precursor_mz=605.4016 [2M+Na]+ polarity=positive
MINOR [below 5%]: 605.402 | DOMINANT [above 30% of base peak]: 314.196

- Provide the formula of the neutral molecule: C15H25N5O
- Which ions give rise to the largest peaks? 314.196 C15H25N5NaO+
- Which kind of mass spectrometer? Bruker timsTOF Pro 2
- Energy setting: 20 eV
- CCS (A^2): 266.9
